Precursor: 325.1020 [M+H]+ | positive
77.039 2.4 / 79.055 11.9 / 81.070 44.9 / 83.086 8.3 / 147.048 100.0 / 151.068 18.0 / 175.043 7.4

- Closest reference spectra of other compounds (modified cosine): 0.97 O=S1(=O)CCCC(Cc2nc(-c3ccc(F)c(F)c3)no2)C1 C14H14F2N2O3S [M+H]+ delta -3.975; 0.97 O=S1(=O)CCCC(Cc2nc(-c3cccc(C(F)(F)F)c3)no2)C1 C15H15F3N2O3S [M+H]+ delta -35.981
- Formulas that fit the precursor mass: C15H17FN2O3S (+1.0 ppm), C8H17FN8OS2 (-1.1 ppm), C19H17O3P (+9.9 ppm); 73 CHNOPSFCl formulas within 10 ppm
- Assigned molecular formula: C15H17FN2O3S
- Calculated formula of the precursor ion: C15H18FN2O3S+
- Tentative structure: Cc1ccc(F)c(-c2noc(CC3CCCS(=O)(=O)C3)n2)c1
- Instrument: Bruker timsTOF Pro 2
- Energy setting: 40 eV
- Collision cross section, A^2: 169.3
